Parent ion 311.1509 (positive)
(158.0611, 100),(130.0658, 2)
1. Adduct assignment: [M+H]+
2. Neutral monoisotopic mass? 310.1430
3. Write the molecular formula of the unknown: C17H18N4O2
4. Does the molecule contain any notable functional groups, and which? amide; benzene ring; indole
5. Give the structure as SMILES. Cc1nc(C2(NC(=O)c3cccc4c3ccn4C)CCC2)no1
6. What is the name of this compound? 1-methyl-N-[1-(5-methyl-1,2,4-oxadiazol-3-yl)cyclobutyl]-1H-indole-4-carboxamide
7. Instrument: Bruker timsTOF Pro 2
8. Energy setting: 20 eV
9. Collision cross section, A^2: 172.3
